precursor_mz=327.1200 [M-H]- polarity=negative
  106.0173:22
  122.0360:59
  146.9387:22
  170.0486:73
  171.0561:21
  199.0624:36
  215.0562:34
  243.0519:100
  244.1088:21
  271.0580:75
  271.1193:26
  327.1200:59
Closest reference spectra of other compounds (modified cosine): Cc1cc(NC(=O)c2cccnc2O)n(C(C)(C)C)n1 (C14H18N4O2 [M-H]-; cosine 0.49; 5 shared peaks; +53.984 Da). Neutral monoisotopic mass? 328.1284. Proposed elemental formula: C15H16N6O3. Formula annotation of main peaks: 271.0580 C11H7N6O3-, 244.1088 C13H14N3O2-. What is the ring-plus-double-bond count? 11. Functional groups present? ester; pyridine; pyrazole. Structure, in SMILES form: CC(C)(C)OC(=O)c1ccc(-n2[nH]cc(-n3ccnn3)c2=O)nc1. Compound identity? IOX4. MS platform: Orbitrap ID-X. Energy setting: NCE 30.
